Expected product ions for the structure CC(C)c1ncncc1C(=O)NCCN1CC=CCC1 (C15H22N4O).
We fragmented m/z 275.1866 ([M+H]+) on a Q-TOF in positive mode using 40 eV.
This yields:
149.071: 100 <C8H9N2O+>; 192.113: 82 <C10H14N3O+>; 131.061: 30 <C8H7N2+>; 121.076: 13 <C7H9N2+>; 104.050: 13 <C7H6N+>; 94.066: 4 <C6H8N+>; 122.061: 3 <C7H8NO+>; 119.061: 2 <C7H7N2+>; 107.061: 2 <C6H7N2+>
CCS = 169.2
